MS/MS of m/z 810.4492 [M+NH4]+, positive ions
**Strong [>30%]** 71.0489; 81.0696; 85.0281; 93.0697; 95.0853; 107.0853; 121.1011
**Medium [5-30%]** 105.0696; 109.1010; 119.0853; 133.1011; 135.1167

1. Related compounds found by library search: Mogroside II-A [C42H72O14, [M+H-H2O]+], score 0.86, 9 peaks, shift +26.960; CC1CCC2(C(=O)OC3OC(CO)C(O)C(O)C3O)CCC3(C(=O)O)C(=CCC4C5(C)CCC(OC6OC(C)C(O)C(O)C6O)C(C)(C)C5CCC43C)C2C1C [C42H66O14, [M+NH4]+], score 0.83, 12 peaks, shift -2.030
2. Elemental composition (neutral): C38H64O17
3. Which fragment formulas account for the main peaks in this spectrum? 85.0281 C4H5O2+, 81.0696 C6H9+, 71.0489 C4H7O+
4. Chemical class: Prenol lipids / Terpene glycosides
5. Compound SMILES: CC1OC(OC2C(CO)OC(OC3CCC4(C)C5CCC(C)(C(CO)OC6OC(CO)C(O)C(O)C6O)CC5=CCC4C3(C)C)C(O)C2O)C(O)C(O)C1O
6. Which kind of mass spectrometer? Orbitrap ID-X
7. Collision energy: NCE 60
